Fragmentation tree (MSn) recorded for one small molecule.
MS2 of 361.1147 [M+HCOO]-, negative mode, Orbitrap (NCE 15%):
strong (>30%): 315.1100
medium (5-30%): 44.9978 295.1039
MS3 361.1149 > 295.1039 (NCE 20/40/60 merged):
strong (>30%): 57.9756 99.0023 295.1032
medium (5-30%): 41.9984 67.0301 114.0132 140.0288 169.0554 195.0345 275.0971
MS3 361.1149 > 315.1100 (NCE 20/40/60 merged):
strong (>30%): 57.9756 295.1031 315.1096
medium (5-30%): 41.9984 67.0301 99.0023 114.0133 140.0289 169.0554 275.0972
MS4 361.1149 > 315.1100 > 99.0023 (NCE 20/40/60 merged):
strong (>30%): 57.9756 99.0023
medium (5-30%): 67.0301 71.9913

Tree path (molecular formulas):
C14H19F2N4O3S- -(CH3FO2)-> C13H16FN4OS-
C14H19F2N4O3S- -(CH2O2)-> C13H17F2N4OS- -(C10H14F2N2O)-> C3H3N2S-
1. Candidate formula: C13H18F2N4OS
2. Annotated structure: Cc1nnc(N2CC(NC(=O)C3CCC(F)(F)CC3)C2)s1
